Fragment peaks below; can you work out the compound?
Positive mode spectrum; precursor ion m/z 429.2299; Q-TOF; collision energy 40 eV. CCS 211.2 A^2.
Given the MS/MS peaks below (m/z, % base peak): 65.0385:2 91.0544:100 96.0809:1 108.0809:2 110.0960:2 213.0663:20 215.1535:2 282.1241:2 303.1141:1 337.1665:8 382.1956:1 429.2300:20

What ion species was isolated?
[M+H]+
Predicted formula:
C26H28N4O2
What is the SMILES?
O=C(c1ccc2c(=O)n3c(nc2c1)CCC3)N1CCC2(CCN(Cc3ccccc3)C2)C1
